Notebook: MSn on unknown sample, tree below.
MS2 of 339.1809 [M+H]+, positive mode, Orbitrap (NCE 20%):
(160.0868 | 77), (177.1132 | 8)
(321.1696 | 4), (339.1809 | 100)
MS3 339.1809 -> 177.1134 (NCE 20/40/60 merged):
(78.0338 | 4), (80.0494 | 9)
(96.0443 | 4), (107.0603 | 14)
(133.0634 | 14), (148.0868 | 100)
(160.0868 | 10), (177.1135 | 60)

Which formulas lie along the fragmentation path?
C19H23N4O2+ -(C10H10O2)-> C9H13N4+
formula: C19H22N4O2
smiles: CCOc1ccc(CC(=O)NCCc2nc3cccnc3n2C)cc1
name: 2-(4-ETHOXYPHENYL)-N-(2-{3-METHYL-3H-IMIDAZO[4,5-B]PYRIDIN-2-YL}ETHYL)ACETAMIDE
